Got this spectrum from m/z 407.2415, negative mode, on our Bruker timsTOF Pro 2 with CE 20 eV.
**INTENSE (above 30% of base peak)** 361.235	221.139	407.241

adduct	[M+HCOO]-
precursor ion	C19H31N6O4-
formula	C18H30N6O2
smiles	CC(=O)NCC1CN(C(=O)NCC2(N(C)C)CC2)CC1c1cncn1C
